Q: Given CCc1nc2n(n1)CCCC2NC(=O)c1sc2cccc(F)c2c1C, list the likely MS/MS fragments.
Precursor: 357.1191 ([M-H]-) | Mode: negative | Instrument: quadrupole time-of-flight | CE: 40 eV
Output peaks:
Mz = 96.057, I = 3, ion = C4H6N3-
Mz = 145.011, I = 6
Mz = 164.009, I = 6, ion = C9H5FS-
Mz = 165.018, I = 100, ion = C9H6FS-
CCS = 190.5
